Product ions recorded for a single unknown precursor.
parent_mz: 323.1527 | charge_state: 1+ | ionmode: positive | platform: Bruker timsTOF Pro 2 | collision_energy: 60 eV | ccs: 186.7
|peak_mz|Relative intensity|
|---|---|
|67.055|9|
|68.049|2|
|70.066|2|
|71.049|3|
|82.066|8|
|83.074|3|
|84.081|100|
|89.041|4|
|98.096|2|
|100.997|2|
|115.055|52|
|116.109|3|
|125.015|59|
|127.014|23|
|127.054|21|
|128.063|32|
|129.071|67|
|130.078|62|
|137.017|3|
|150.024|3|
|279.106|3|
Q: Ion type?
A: [M+H]+
Q: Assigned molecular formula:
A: C17H23ClN2O2
Q: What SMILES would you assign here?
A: COC1CCN(C(=O)NC2CC(c3cccc(Cl)c3)C2)CC1
